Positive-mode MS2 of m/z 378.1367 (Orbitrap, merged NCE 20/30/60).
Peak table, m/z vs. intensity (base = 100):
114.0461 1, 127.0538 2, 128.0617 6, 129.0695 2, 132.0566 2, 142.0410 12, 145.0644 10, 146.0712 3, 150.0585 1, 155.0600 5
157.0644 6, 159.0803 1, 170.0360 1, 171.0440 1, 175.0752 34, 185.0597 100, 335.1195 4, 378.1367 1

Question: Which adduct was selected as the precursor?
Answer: [M+H]+
Question: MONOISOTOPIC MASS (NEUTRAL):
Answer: 377.1288
Question: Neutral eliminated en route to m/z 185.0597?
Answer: C8H8FN5
Question: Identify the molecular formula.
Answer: C20H16FN5O2
Question: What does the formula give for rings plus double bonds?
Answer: 15
Question: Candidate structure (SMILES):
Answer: COc1ccc(C(=O)Nc2ccc(F)c(-n3nnnc3C)c2)c2ccccc12
